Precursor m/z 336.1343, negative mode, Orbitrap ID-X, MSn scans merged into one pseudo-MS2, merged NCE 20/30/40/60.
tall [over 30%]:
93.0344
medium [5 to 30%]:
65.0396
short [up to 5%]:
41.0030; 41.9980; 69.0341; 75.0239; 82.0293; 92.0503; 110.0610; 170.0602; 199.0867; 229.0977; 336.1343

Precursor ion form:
[M-H]-
What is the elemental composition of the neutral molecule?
C19H19N3O3
Which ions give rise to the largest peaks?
229.0977 C13H13N2O2-; 110.0610 C6H8NO-; 93.0344 C6H5O-; 65.0396 C5H5-
What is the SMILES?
Cc1noc(C)c1CC(=O)NCc1cccnc1Oc1ccccc1
Which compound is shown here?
2-(3,5-DIMETHYL-1,2-OXAZOL-4-YL)-N-[(2-PHENOXYPYRIDIN-3-YL)METHYL]ACETAMIDE
